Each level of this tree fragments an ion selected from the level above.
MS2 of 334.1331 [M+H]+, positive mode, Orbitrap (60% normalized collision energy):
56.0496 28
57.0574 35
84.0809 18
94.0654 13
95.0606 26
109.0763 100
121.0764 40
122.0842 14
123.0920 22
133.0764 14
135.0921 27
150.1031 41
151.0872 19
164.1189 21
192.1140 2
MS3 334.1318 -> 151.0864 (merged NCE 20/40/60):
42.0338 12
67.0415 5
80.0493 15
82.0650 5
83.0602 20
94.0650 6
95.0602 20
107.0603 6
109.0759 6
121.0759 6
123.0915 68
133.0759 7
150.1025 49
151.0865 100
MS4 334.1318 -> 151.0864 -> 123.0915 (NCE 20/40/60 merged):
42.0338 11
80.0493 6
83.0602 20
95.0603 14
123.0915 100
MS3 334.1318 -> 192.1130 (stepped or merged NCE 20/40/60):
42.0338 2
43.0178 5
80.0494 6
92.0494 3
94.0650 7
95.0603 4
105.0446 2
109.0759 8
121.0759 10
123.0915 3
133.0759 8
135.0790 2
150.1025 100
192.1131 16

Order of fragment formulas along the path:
C17H21ClN3O2+ -(C7H7ClO)-> C10H14N3O+
Formula: C17H20ClN3O2
Smiles: Cn1cc(C2CCN(C(=O)COc3ccccc3Cl)CC2)cn1
Name: 2-(2-chlorophenoxy)-1-[4-(1-methyl-1H-pyrazol-4-yl)piperidin-1-yl]ethan-1-one
